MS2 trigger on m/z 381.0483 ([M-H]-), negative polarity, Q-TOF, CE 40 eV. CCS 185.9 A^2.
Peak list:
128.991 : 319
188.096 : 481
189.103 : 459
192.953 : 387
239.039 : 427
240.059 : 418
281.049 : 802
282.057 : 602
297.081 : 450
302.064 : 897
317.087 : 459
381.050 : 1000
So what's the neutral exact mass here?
382.0554
Best-matching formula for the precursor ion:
C17H15ClFN2O3S-
Determine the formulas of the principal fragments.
302.064 C16H13FNO2S-, 192.953 C6H3ClFO2S-, 189.103 C11H13N2O-, 188.096 C11H12N2O-, 128.991 C6H3ClF-
Can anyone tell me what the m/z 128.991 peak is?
C6H3ClF-
What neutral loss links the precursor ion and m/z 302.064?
CH2ClNO
Composition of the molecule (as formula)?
C17H16ClFN2O3S
In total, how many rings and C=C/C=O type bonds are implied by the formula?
10
Functional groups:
lactam, aniline nitrogen, sulfonamide, benzene ring, aryl fluoride, aryl chloride
Annotated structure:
CC1CC(=O)N(C)c2ccc(NS(=O)(=O)c3cccc(Cl)c3F)cc21
